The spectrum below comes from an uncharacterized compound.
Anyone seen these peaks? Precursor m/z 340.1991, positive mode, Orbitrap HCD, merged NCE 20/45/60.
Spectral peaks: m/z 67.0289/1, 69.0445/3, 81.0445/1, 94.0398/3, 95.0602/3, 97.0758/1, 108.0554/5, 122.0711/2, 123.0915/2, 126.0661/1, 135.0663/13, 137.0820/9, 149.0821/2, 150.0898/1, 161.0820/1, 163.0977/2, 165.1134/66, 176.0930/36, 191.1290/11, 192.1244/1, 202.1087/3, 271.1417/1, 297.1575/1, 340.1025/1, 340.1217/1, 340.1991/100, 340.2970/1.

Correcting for [M+H]+, the parent compound comes out at 340.1991 - 1.0073 = 339.1918 Da.
With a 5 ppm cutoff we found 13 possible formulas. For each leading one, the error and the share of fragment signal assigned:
C16H21N9 -0.5 ppm, 99%
C18H24F3N3 -1.2 ppm, 13%
C15H25N5O4 +3.4 ppm, 97%
C13H22FN9O -3.9 ppm, 100%
Equal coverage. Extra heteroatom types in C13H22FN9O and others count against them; C16H21N9 stands (-0.5 ppm, RDBE 11).
Fragment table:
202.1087 C10H12N5+, loss of C6H10N4
191.1290 C10H15N4+, loss of C6H7N5
176.0930 C8H10N5+, loss of C8H12N4
165.1134 C8H13N4+, loss of C8H9N5
137.0820 C6H9N4+, loss of C10H13N5
135.0663 C6H7N4+, loss of C10H15N5
108.0554 C5H6N3+, loss of C11H16N6
Structural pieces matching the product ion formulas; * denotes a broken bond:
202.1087 *CCN(CC*)c1nccn2c(C)nnc12
191.1290 *CCN(CC*)c1nccc(NCC)n1
137.0820 *N(*)c1nccc(NCC)n1
135.0663 *c1nccn2c(C)nnc12
Matched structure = N-ethyl-2-(4-{3-methyl-[1,2,4]triazolo[4,3-a]pyrazin-8-yl}piperazin-1-yl)pyrimidin-4-amine, C16H21N9, CCNc1ccnc(N2CCN(c3nccn4c(C)nnc34)CC2)n1
